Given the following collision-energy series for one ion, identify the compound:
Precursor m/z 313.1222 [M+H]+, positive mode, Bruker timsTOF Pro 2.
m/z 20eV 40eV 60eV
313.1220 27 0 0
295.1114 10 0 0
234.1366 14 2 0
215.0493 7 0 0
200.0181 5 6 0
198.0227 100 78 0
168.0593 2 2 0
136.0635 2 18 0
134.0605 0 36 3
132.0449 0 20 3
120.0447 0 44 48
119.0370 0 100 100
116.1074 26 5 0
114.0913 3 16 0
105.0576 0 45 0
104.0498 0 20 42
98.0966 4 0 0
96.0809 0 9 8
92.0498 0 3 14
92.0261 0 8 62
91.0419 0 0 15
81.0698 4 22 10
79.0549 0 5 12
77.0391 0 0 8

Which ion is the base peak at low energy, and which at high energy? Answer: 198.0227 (C8H8NO3S+) and 119.0370 (C7H5NO+), respectively.
fragments	234.1366 C13H18N2O2+, 198.0227 C8H8NO3S+, 136.0635 C7H8N2O+, 134.0605 C8H8NO+, 132.0449 C8H6NO+, 120.0447 C7H6NO+, 119.0370 C7H5NO+, 116.1074 C6H14NO+
formula	C14H20N2O4S
smiles	CS(=O)(=O)Nc1ccccc1C(=O)NC1CCC(O)CC1
name	N-(4-hydroxycyclohexyl)-2-methanesulfonamidobenzamide
